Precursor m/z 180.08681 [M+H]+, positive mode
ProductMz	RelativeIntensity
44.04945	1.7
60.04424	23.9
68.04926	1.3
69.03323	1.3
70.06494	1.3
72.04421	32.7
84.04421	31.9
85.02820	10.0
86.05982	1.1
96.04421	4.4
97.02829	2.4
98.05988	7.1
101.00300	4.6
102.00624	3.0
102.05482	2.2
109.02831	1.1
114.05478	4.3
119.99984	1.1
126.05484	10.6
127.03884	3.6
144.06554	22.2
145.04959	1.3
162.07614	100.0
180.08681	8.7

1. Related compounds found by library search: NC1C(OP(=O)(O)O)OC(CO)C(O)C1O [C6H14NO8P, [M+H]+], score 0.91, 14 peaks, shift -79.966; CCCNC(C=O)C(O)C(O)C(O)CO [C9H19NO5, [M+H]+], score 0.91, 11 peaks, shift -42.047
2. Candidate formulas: C6H13NO5 (+0.9 ppm), C7H17NS2 (-4.0 ppm)
3. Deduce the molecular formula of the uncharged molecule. C6H13NO5
4. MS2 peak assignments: 162.07614 C6H12NO4+, 144.06554 C6H10NO3+, 84.04421 C4H6NO+, 72.04421 C3H6NO+, 60.04424 C2H6NO+
5. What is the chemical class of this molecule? Carbohydrates and carbohydrate conjugates
6. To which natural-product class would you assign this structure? Carbohydrates > Aminosugars and aminoglycosides > Aminosugars
7. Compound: 2-Amino-2-Deoxy-D-Glucopyranose
8. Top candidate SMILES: NC1C(O)OC(CO)C(O)C1O
9. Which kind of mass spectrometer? Orbitrap ID-X
10. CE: NCE 15
